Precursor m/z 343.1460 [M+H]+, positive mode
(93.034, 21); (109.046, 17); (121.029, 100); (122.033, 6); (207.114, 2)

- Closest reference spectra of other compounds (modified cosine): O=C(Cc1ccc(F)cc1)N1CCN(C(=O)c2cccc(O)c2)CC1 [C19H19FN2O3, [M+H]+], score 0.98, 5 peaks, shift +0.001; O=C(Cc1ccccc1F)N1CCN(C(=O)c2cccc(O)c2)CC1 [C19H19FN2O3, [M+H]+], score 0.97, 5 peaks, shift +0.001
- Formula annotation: C19H19FN2O3
- Loss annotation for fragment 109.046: C12H14N2O3
- Key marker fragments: 109.046 = fluorobenzyl
- Assigned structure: O=C(Cc1cccc(F)c1)N1CCN(C(=O)c2cccc(O)c2)CC1
- Compound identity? 2-(3-fluorophenyl)-1-[4-(3-hydroxybenzoyl)piperazin-1-yl]ethan-1-one
- Instrument: Bruker timsTOF Pro 2
- CE: 40 eV
- CCS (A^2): 251.1
